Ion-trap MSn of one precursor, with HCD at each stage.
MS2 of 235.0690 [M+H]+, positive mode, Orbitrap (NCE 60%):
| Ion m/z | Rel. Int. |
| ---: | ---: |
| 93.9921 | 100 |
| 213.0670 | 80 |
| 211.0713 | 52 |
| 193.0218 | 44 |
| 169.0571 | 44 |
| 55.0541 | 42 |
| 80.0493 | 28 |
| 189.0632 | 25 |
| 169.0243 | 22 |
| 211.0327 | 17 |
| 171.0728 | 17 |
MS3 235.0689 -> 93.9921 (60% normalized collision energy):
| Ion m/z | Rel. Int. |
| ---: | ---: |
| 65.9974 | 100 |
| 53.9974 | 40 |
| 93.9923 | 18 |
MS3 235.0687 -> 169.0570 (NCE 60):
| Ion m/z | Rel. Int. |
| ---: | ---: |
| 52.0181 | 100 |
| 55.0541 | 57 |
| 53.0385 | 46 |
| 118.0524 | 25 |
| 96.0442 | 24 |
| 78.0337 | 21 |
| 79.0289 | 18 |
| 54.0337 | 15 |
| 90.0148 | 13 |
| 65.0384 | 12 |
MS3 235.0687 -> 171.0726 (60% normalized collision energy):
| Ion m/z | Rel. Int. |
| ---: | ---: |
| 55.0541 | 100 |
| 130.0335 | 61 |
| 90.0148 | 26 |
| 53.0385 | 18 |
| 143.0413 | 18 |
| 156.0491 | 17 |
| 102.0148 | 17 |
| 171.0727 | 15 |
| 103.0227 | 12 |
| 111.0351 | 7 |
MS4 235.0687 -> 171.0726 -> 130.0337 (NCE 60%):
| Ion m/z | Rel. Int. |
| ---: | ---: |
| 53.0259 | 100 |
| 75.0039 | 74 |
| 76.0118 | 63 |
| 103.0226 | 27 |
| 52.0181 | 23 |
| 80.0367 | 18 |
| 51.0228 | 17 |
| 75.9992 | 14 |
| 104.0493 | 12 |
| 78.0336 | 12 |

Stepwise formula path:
C9H10F3N2O2+ -(C5H10F3N)-> C4NO2+
C9H10F3N2O2+ -(CH3FO2)-> C8H7F2N2+
C9H10F3N2O2+ -(CHFO2)-> C8H9F2N2+ -(C3H5)-> C5H4F2N2+
- Elemental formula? C9H9F3N2O2
- Molecular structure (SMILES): O=C(O)c1c(C(F)(F)F)nc2n1CCCC2
